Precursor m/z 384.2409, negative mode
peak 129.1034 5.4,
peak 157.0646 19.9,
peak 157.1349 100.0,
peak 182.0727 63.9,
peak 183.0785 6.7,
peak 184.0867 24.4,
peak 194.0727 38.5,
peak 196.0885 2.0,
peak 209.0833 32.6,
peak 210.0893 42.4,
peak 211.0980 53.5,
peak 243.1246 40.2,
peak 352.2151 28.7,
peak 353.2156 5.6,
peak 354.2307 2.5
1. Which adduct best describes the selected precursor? [M-H]-
2. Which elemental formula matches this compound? C21H31N5O2
3. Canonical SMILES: CCC(C(=O)N1CC(OC)CC1c1nc(-c2cccnc2)c[nH]1)N(CC)CC
4. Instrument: Bruker timsTOF Pro 2
5. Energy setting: 40 eV
6. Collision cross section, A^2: 196.0
